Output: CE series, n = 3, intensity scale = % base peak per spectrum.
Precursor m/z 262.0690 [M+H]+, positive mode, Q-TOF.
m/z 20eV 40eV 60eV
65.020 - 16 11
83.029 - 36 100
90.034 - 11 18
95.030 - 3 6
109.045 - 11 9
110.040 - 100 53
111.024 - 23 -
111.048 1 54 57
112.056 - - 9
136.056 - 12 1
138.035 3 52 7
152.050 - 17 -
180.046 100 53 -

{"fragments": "180.046 C9H7FNO2+; 152.050 C8H7FNO+; 138.035 C7H5FNO+; 136.056 C8H7FN+; 111.048 C6H6FN+; 111.024 C6H4FO+; 110.040 C6H5FN+; 109.045 C7H6F+", "formula": "C11H10F3NO3", "smiles": "CC(=O)Nc1ccc(F)c(C(=O)OCC(F)F)c1"}
